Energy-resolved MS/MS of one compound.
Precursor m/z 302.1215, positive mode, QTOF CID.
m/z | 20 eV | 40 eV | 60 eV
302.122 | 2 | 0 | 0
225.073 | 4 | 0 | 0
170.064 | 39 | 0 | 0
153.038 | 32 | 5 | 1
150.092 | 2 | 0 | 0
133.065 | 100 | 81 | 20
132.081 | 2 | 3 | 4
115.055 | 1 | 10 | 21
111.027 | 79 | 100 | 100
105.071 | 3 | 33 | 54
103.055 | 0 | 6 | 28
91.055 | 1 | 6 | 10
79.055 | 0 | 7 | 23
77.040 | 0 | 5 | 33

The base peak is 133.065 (C9H9O+) when the collision energy is low and 111.027 (C6H7S+) when it is high.
{"adduct": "[M+H]+", "formula": "C17H19NO2S", "smiles": "C(Cc1ccc(C)s1)C(=O)NC1c2ccccc2CC1O"}
